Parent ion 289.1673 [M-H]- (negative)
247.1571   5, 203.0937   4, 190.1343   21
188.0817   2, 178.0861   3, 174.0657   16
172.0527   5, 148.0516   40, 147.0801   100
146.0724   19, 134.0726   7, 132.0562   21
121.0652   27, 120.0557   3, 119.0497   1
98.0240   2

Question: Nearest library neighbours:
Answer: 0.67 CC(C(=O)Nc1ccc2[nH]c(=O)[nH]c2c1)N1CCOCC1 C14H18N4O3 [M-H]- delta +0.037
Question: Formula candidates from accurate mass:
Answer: C15H22N4O2 (+1.0 ppm), C14H26O6 (+5.6 ppm), C8H19FN10O (+6.4 ppm); 11 CHNOPSFCl formulas within 10 ppm
Question: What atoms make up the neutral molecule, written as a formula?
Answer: C15H22N4O2
Question: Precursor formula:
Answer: C15H21N4O2-
Question: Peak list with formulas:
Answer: 190.1343 C11H16N3-; 148.0516 C7H6N3O-; 132.0562 C7H6N3-
Question: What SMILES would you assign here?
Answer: C(NC(C)=O)C(=O)Nc1cnc(N2CCCCC2)c(C)c1
Question: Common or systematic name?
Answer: 2-acetamido-N-[5-methyl-6-(piperidin-1-yl)pyridin-3-yl]acetamide
Question: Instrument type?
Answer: Bruker timsTOF Pro 2
Question: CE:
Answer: 60 eV
Question: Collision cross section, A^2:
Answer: 180.8
